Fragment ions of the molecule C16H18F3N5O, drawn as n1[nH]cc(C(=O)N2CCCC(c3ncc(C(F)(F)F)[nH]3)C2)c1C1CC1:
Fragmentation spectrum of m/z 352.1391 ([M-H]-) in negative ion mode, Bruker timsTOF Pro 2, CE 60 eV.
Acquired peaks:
88.000 3
129.028 5
131.062 2
132.057 3
142.035 10
148.025 13
151.068 5
158.073 4
161.034 5
174.041 3
178.079 13
198.085 17
216.076 4
218.091 100
CCS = 178.4
